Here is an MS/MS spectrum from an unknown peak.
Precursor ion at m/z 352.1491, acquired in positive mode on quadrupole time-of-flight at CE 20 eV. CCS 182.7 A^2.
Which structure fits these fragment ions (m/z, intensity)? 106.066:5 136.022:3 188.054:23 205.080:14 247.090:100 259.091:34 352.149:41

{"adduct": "[M+H]+", "neutral_mass": "351.1405", "precursor_ion": "C20H22N3OS+", "formula": "C20H21N3OS", "rdbe": "12", "groups": "amide, aniline nitrogen, benzene ring, pyrrolidine, thiazole", "smiles": "O=C(CCNc1ccccc1)N1CCCC1c1nc2ccccc2s1", "name": "1-[2-(1,3-benzothiazol-2-yl)pyrrolidin-1-yl]-3-(phenylamino)propan-1-one"}
